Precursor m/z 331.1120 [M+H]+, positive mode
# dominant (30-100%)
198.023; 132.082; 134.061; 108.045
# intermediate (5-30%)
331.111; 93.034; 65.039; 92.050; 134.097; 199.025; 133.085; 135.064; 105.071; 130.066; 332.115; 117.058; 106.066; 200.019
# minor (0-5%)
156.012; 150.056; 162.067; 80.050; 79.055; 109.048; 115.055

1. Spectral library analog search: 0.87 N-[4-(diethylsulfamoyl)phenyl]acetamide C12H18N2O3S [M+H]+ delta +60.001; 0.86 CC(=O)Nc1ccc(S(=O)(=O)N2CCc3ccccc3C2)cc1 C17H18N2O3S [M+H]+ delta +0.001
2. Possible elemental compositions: C11H24Cl2N4OS (-0.2 ppm), C17H18N2O3S (+2.8 ppm), C18H19O4P (+8.0 ppm); 74 CHNOPSFCl formulas within 10 ppm
3. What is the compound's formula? C17H18N2O3S
4. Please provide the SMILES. CC(=O)Nc1ccc(S(=O)(=O)N2CCCc3ccccc32)cc1
5. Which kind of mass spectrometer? Bruker timsTOF Pro 2
6. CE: 20/40/60 eV combined
7. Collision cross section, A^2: 177.1
